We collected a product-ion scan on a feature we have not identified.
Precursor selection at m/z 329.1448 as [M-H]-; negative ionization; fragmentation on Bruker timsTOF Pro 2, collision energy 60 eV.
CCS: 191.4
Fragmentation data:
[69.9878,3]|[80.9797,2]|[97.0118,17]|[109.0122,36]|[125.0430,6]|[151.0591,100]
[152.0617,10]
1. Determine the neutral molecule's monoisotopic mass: 330.1514
2. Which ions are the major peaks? 151.0591 C9H11S-; 125.0430 C7H9S-; 109.0122 C6H5S-; 97.0118 C5H5S-
3. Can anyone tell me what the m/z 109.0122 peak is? C6H5S-
4. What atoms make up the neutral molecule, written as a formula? C17H22N4OS
5. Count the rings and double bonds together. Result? 9
6. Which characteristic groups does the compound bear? amide; thiophene
7. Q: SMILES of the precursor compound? Cc1nnc2n1CC(NC(=O)c1cc3c(s1)CCC(C)C3)CC2
